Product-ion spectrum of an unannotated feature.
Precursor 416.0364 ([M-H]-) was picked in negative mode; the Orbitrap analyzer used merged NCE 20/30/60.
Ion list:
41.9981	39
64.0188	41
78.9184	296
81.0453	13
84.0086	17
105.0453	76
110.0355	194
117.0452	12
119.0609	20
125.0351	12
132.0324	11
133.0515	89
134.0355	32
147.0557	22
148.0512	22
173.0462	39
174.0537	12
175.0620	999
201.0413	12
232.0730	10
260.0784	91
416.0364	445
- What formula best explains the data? C17H16BrN5O3
- Which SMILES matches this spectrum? Cc1c(C(=O)NCC(O)c2cccc(Br)c2)cnn1-c1ccc(=O)[nH]n1
